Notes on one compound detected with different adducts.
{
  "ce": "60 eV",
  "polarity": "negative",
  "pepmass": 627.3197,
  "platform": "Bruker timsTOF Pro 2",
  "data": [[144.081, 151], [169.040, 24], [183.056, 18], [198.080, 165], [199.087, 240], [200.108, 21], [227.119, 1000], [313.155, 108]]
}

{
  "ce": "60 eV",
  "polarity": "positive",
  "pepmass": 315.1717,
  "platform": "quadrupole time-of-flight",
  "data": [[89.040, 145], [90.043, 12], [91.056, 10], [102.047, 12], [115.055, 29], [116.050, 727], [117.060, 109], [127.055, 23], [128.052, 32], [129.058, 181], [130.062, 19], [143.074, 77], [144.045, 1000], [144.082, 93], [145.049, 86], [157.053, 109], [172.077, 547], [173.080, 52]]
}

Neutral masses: 314.1635 from 627.3197 as [2M-H]-, 314.1644 from 315.1717 as [M+H]+.
FORMULA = C18H22N2O3
FRAGMENTS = from the [M+H]+ precursor, 172.077 C11H10NO+, 157.053 C10H7NO+, 144.045 C9H6NO+, 129.058 C9H7N+, 116.050 C8H6N+
SMILES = CCn1cc(C(=O)N(CC(C)C(=O)O)C2CC2)c2ccccc21
